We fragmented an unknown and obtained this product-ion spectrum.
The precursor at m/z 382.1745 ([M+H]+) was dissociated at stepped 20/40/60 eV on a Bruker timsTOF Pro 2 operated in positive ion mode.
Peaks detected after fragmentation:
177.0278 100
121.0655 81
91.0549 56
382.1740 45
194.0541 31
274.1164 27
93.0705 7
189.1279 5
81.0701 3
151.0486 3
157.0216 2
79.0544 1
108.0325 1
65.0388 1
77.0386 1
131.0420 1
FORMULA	C19H22F3N3O2
SMILES	COc1ccccc1C1(CNC(=O)c2cnn(CC(F)(F)F)c2)CCCC1
NAME	N-{[1-(2-methoxyphenyl)cyclopentyl]methyl}-1-(2,2,2-trifluoroethyl)-1H-pyrazole-4-carboxamide
